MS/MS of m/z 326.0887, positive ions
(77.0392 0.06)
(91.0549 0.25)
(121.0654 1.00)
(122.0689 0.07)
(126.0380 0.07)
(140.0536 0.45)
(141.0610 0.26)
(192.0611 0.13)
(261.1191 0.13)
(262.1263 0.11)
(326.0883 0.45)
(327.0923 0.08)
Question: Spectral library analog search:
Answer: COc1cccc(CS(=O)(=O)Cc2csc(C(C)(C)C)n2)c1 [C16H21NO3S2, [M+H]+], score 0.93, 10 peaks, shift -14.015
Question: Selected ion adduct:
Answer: [M+H]+
Question: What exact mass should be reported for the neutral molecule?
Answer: 325.0806
Question: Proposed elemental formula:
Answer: C15H19NO3S2
Question: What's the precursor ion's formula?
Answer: C15H20NO3S2+
Question: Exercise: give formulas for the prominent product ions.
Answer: 141.0610 C7H11NS+, 140.0536 C7H10NS+, 126.0380 C6H8NS+, 121.0654 C8H9O+, 91.0549 C7H7+
Question: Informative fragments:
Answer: 91.0549 = benzyl/tropylium, 77.0392 = phenyl
Question: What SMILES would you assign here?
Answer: COc1cccc(CS(=O)(=O)Cc2csc(C(C)C)n2)c1
Question: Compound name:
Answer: 4-{[(3-methoxyphenyl)methanesulfonyl]methyl}-2-(propan-2-yl)-1,3-thiazole
Question: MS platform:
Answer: Bruker timsTOF Pro 2
Question: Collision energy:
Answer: stepped 20/40/60 eV
Question: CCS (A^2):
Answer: 167.5
